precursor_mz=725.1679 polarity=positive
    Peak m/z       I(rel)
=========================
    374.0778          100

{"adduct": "[2M+Na]+", "formula": "C15H17N3O5S", "instrument": "Bruker timsTOF Pro 2", "collision_energy": "20 eV", "ccs": "259.5"}
